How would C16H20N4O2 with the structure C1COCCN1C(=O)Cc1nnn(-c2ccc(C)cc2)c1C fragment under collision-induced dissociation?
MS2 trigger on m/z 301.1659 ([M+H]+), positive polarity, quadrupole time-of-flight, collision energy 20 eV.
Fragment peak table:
88.077 4 C4H10NO+
114.056 23 C5H8NO2+
144.082 2
158.097 100
186.092 7
231.149 4
273.160 6
301.167 48 C16H21N4O2+
Collision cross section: 175.3
